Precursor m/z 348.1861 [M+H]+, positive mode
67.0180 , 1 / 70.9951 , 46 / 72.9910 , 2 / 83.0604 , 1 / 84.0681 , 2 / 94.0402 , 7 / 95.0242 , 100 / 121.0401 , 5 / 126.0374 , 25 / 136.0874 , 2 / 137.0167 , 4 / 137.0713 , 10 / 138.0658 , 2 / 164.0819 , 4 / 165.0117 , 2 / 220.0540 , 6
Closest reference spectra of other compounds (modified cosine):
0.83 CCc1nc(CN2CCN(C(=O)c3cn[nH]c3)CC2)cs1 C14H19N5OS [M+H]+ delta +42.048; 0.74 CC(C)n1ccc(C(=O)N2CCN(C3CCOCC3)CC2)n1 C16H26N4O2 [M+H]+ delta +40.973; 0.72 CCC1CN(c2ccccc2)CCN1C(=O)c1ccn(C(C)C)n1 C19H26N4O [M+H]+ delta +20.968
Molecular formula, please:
C17H25N5OS
Fragment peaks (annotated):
137.0713 C7H9N2O+; 126.0374 C6H8NS+; 95.0242 C4H3N2O+
For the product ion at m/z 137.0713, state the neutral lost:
C10H17N3S
Q: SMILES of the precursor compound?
CCc1nc(CN2CCN(C(=O)c3ccn(C(C)C)n3)CC2)cs1
Instrument:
Bruker timsTOF Pro 2
Which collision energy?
60 eV
Collision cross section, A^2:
190.9
